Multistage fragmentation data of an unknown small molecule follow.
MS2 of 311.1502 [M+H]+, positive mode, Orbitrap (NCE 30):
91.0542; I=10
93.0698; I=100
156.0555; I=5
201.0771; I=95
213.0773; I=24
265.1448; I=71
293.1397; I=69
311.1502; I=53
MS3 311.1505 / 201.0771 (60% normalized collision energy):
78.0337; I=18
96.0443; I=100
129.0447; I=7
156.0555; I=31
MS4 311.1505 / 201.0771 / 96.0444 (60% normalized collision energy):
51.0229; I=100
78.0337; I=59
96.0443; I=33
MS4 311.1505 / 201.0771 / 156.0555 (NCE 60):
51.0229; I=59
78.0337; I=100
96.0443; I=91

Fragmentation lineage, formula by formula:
C17H19N4O2+, minus C7H10O gives C10H9N4O+, minus C5H3N3 gives C5H6NO+
C17H19N4O2+, minus C7H10O gives C10H9N4O+, minus CH3NO gives C9H6N3+
1. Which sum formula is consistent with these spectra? C17H18N4O2
2. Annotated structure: O=C(c1ccnc(-c2ccccn2)n1)N1CCC2CCC(O)C21
